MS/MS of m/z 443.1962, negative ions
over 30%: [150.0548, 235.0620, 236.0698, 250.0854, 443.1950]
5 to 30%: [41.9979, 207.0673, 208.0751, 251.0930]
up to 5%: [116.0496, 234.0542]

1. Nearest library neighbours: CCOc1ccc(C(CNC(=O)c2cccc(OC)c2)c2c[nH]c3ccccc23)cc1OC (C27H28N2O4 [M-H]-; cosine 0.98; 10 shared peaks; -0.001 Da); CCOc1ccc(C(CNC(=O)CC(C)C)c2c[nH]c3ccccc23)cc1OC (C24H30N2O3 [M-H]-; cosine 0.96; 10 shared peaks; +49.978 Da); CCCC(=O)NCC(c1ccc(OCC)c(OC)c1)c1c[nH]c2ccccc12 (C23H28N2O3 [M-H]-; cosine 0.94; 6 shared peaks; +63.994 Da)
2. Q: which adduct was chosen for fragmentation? [M-H]-
3. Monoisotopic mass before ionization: 444.2049
4. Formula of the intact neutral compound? C27H28N2O4
5. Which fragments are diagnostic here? 41.9979 = cyanate
6. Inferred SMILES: c1cc(OC)ccc1C(=O)NCC(c1ccc(OCC)c(OC)c1)c1c[nH]c2ccccc12
7. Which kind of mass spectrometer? Orbitrap ID-X
8. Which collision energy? stepped or merged NCE 20/45/60
